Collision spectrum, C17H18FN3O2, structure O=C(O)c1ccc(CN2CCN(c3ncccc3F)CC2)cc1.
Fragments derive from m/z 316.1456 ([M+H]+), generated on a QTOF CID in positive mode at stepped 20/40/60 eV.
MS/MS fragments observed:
mz <- c(139.0672, 316.1462, 135.0446, 107.0497, 113.0514, 96.0249, 77.0395, 178.0870, 180.0936, 137.0516, 165.0827, 112.0563)
intensity <- c(100, 96, 50, 47, 38, 10, 8, 7, 5, 5, 5, 5)
ann <- c("C7H8FN2+", "C17H19FN3O2+", "C8H7O2+", "C7H7O+", "C5H6FN2+", "C5H3FN+", NA, "C10H12NO2+", "C9H11FN3+", "C7H6FN2+", "C9H10FN2+", NA)
Collision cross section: 175.4
